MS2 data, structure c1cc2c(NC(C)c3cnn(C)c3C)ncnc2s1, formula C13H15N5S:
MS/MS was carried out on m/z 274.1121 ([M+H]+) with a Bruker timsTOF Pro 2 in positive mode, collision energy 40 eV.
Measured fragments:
m/z        Height
123.092    100
152.028    70
135.002    12
82.066     4
CCS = 167.7
